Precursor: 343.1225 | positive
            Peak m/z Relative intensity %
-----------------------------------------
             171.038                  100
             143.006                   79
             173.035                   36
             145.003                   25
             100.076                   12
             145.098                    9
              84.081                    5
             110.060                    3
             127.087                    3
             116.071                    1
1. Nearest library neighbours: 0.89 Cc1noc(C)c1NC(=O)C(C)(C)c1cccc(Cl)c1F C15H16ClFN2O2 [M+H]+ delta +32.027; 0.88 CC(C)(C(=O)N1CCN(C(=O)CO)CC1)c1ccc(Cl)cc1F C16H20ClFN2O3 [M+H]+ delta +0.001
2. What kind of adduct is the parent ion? [M+H]+
3. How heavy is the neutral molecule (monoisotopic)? 342.1146
4. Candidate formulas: C16H20ClFN2O3 (+1.7 ppm), C9H22N6O4S2 (+2.4 ppm), C9H16F6N4O3 (+7.5 ppm), C17H23FO2S2 (+8.4 ppm); 74 CHNOPSFCl formulas within 10 ppm
5. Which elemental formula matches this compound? C16H20ClFN2O3
6. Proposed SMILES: CC(C)(C(=O)N1CCCC(O)(C(N)=O)C1)c1ccc(Cl)cc1F
7. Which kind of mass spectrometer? Bruker timsTOF Pro 2
8. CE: 40 eV
9. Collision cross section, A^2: 173.9
